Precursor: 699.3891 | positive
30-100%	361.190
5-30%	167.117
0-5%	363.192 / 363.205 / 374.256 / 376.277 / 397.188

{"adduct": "[2M+Na]+", "formula": "C21H26N2O2", "fragments": "361.190 C21H26N2NaO2+", "smiles": "CC(NCC1CC(=O)N(C)C1c1ccccc1)c1cccc(CO)c1", "instrument": "Bruker timsTOF Pro 2", "collision_energy": "stepped 20/40/60 eV", "ccs": "271.8"}
